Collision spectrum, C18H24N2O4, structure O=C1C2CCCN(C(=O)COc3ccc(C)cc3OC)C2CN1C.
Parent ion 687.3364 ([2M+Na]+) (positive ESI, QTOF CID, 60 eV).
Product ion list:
(217.0952 0.02),(355.1632 1.00)
